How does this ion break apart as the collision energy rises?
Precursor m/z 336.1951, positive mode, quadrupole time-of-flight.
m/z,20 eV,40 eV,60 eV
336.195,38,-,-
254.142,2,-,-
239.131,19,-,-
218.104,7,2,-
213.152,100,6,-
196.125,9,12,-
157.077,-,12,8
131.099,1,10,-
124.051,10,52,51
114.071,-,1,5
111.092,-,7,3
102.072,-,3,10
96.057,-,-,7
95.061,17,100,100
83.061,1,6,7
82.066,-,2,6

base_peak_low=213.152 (C10H18FN4+); base_peak_high=95.061 (C5H7N2+)
adduct	[M+H]+
fragments	239.131 C11H16FN4O+; 213.152 C10H18FN4+; 196.125 C10H15FN3+; 157.077 C7H10FN2O+; 124.051 C5H6N3O+; 102.072 C5H9FN+; 95.061 C5H7N2+
formula	C15H22FN7O
smiles	Cn1ccnc1CN1CC(F)CC1CNC(=O)Nc1ccnn1C
